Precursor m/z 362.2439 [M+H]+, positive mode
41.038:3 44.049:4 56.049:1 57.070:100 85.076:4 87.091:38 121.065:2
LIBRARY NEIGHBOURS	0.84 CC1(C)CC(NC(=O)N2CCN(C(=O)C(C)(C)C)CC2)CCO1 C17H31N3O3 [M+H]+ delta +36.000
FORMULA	C20H31N3O3
FRAGMENTS	87.091 C4H11N2+; 85.076 C4H9N2+; 57.070 C4H9+; 44.049 C2H6N+; 41.038 C3H5+
DIAGNOSTIC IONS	57.070 = butyl cation
RDBE	7
SMILES	COc1cccc(CCCNC(=O)N2CCN(C(=O)C(C)(C)C)CC2)c1
INSTRUMENT	Orbitrap ID-X
COLLISION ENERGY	NCE 60%
